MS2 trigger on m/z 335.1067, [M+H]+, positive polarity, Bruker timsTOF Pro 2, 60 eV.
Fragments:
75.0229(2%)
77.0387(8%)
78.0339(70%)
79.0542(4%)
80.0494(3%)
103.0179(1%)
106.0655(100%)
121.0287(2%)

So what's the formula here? C16H18N2O4S
Annotated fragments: 106.0655 C7H8N+, 78.0339 C5H4N+, 77.0387 C6H5+
Are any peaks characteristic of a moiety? 77.0387 = phenyl
Structure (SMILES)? CCOC(=O)c1cccc(S(=O)(=O)NC(C)c2ccccn2)c1
Which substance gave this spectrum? ethyl 3-{[1-(pyridin-2-yl)ethyl]sulfamoyl}benzoate
